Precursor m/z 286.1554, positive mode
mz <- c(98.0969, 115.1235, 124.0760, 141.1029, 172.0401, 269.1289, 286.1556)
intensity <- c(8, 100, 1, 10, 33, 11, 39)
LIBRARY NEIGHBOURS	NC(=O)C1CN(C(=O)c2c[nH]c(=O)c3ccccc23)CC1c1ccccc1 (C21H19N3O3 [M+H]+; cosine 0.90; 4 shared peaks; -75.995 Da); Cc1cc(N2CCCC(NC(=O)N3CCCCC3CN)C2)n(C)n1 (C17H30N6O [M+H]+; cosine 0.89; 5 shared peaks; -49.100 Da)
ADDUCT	[M+H]+
CANDIDATE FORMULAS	C16H19N3O2 (+1.4 ppm), C10H25Cl2N5 (-2.0 ppm), C10H21F2N3O4 (-6.6 ppm), C9H24N3O5P (+9.7 ppm); 22 CHNOPSFCl formulas within 10 ppm
FORMULA	C16H19N3O2
SMILES	NCC1CCCN(C(=O)c2c[nH]c(=O)c3ccccc23)C1
INSTRUMENT	Bruker timsTOF Pro 2
COLLISION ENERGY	20 eV
CCS	171.2
